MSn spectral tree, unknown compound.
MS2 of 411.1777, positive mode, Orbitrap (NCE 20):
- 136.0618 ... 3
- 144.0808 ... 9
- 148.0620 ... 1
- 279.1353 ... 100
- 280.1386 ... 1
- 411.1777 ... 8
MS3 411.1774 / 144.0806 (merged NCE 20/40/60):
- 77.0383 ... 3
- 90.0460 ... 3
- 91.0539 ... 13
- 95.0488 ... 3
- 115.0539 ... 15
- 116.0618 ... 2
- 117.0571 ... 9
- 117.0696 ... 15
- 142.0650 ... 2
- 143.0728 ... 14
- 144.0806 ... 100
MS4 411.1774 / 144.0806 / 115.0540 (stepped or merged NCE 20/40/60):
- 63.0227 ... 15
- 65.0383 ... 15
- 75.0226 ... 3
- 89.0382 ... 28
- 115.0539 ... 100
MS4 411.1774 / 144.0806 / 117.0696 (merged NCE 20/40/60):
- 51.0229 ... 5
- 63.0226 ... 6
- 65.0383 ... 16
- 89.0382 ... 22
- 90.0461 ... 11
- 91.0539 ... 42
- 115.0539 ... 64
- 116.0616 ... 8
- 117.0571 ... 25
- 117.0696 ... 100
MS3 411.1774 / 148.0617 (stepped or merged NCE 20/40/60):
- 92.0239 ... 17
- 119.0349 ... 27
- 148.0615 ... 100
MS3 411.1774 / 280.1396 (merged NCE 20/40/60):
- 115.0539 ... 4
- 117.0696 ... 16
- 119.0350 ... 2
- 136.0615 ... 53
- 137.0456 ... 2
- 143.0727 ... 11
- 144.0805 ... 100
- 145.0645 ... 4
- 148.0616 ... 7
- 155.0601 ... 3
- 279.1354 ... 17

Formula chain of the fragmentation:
C20H23N6O4+, minus C10H13N5O4 gives C10H10N+, minus CH3N gives C9H7+
C20H23N6O4+, minus C10H13N5O4 gives C10H10N+, minus CHN gives C9H9+
C20H23N6O4+, minus C14H17NO4 gives C6H6N5+
C20H23N6O4+, minus C8H5NO gives C12H18N5O3+
{"adduct": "[M+H]+", "formula": "C20H22N6O4", "smiles": "OCC1OC(n2cnc3c(NCCc4c[nH]c5ccccc45)ncnc32)C(O)C1O", "name": "A2AR-agonist-1"}
